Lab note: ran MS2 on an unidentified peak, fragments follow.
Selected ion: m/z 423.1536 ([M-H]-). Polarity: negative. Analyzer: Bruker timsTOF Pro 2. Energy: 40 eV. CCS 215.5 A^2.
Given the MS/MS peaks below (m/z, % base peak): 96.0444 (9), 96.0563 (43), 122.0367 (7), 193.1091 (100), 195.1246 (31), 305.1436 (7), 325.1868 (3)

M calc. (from [M-H]-): 423.1536 + 1.0073 = 424.1609 Da
Of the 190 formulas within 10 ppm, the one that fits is C19H28N4O3S2 (+1.4 ppm, RDBE 8).
Peak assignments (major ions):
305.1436 C15H21N4OS-, loss of C4H6O2S
122.0367 C5H4N3O-, loss of C14H23NO2S2
96.0563 C4H6N3-, loss of C15H21NO3S2
96.0444 C5H6NO-, loss of C14H21N3O2S2
Give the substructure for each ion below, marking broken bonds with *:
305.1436 *n1nc(C)cc1NC(=O)CN(Cc1ccc(C)s1)C(C)C
122.0367 *C(=O)Nc1cc(C)nn1*
96.0563 *Nc1cc(C)nn1*
96.0444 *C(=O)CN(*)C(C)C
Confirmed: Cc1cc(NC(=O)CN(Cc2ccc(C)s2)C(C)C)n(C2CCS(=O)(=O)C2)n1 (C19H28N4O3S2).
